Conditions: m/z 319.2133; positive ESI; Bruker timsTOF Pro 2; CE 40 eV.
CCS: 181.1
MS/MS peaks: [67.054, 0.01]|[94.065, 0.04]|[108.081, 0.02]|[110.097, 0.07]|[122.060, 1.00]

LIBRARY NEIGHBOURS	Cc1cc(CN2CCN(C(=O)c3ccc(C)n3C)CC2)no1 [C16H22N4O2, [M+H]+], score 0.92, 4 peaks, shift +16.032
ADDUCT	[M+H]+
FORMULA	C17H26N4O2
PRECURSOR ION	C17H27N4O2+
FRAGMENTS	122.060 C7H8NO+, 110.097 C7H12N+, 94.065 C6H8N+
SMILES	Cc1ccc(C(=O)N2CCC(N3CCCC3C(N)=O)CC2)n1C
NAME	1-[1-(1,5-dimethyl-1H-pyrrole-2-carbonyl)piperidin-4-yl]pyrrolidine-2-carboxamide
